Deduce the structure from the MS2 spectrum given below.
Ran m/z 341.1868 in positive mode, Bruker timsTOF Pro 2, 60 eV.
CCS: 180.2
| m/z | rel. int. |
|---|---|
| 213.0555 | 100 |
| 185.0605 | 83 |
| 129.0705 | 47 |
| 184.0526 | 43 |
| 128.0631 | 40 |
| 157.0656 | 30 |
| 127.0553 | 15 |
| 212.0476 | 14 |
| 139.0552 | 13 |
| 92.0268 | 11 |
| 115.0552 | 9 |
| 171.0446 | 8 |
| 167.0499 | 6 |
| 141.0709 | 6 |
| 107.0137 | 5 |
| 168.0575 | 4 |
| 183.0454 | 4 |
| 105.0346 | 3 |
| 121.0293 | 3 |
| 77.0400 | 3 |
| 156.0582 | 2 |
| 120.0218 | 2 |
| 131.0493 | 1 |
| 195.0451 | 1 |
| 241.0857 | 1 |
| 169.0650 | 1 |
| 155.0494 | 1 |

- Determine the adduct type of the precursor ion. [M+H]+
- Assigned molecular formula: C20H24N2O3
- Compound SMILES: CCOc1ccccc1Oc1ccccc1C(=O)N1CCC(N)CC1
